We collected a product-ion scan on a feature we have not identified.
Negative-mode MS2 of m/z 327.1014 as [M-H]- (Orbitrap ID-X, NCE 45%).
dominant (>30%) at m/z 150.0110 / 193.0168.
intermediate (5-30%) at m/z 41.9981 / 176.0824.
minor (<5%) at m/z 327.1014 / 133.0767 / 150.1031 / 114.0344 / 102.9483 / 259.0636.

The [M-H]- assignment implies a neutral mass of 327.1014 + 1.0073 = 328.1087 Da.
Formula: C17H17ClN4O, -1.3 ppm, RDBE 11 (one of 34 candidates at 5 ppm).
Main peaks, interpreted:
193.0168 C9H6ClN2O-, loss of C8H10N2
176.0824 C9H10N3O-, loss of C8H6ClN
150.0110 C8H5ClN-, loss of C9H11N3O
41.9981 CNO-, loss of C16H16ClN3; cyanate
Possible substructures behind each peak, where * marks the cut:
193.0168 *N(*)C(=O)c1cc2cc(Cl)ccc2[nH]1
176.0824 *C(=O)N1CCCCC1c1ncc[nH]1
150.0110 *c1cc2cc(Cl)ccc2[nH]1
The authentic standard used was 5-chloro-2-[2-(1H-imidazol-2-yl)piperidine-1-carbonyl]-1H-indole, C17H17ClN4O, SMILES O=C(c1cc2cc(Cl)ccc2[nH]1)N1CCCCC1c1ncc[nH]1.
